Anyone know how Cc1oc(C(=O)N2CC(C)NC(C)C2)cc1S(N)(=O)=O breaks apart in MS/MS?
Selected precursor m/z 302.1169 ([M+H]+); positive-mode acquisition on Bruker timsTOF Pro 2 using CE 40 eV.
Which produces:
[79.0185, 3.4] <C5H3O+> | [123.0082, 19.8] | [170.9750, 27.4] <C6H3O4S+> | [180.0659, 2.1] | [188.0018, 100.0] <C6H6NO4S+> | [245.0597, 9.6] <C9H13N2O4S+>
